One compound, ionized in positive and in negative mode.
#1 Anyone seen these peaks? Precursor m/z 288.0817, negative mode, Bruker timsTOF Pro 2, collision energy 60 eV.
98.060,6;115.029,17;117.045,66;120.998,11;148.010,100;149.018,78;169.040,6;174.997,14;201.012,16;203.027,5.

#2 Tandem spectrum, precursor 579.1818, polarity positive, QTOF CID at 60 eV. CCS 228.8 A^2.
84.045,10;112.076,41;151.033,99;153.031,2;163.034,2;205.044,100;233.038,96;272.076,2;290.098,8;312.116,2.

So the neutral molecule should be 289.0890 from 288.0817 as [M-H]-; 289.0873 from 579.1818 as [2M+H]+.
Identify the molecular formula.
C14H15N3O2S
Annotated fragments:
from the [M-H]- precursor, 201.012 C10H5N2OS-; 174.997 C8H3N2OS-; 149.018 C7H5N2S-; 148.010 C7H4N2S-; 98.060 C5H8NO-
Compound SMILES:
CCN1CC(C(=O)Nc2ccc3scnc3c2)CC1=O
